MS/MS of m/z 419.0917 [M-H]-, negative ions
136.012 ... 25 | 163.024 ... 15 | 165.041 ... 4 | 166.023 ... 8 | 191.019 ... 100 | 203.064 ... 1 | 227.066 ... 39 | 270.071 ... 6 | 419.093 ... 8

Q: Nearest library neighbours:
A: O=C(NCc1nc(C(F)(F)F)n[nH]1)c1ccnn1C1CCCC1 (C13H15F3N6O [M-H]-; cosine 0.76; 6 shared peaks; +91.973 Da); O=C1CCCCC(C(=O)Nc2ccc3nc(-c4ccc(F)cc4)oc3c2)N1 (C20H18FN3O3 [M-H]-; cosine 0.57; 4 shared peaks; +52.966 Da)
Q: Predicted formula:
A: C18H15F3N6OS
Q: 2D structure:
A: Cc1nn(Cc2ccccc2)c2sc(C(=O)NCc3nc(C(F)(F)F)n[nH]3)cc12
Q: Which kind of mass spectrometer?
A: Bruker timsTOF Pro 2
Q: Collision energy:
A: 40 eV
Q: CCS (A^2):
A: 206.1
